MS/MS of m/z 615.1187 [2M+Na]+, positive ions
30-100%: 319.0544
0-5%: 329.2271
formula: C13H16N2O2S2
fragments: 319.0544 C13H16N2NaO2S2+
smiles: Cc1sc2ccccc2c1S(=O)(=O)N1CCC(N)C1
name: 1-[(2-methyl-1-benzothiophen-3-yl)sulfonyl]pyrrolidin-3-amine
instrument: Bruker timsTOF Pro 2
collision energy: 20/40/60 eV combined
ccs: 239.8
